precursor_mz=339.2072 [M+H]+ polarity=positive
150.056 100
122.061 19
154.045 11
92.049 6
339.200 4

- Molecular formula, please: C21H26N2O2
- Parent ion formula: C21H27N2O2+
- For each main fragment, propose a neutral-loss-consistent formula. 150.056 C8H8NO2+; 122.061 C7H8NO+; 92.049 C6H6N+
- Compound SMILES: C1CCCC1(CNC(=O)Cn1cccc(C)c1=O)c1cccc(C)c1
- Instrument: Bruker timsTOF Pro 2
- CE: 20 eV
- Collision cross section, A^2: 190.8
